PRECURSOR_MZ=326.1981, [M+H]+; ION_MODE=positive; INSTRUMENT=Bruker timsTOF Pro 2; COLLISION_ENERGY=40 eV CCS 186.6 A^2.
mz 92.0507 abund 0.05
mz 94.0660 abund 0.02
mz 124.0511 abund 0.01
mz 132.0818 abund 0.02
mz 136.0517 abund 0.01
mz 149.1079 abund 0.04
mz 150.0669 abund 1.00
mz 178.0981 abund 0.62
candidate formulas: C15H32FNOS2 (-0.3 ppm), C10H25ClFN9 (+0.8 ppm), C18H23N5O (+1.7 ppm), C15H24FN5O2 (-1.8 ppm), C16H28N3O2P (-3.4 ppm); 21 CHNOPSFCl formulas within 10 ppm
formula: C18H23N5O
smiles: Cn1nc(C2CCC2)cc1NC(=O)N(Cc1cccnc1)C1CC1
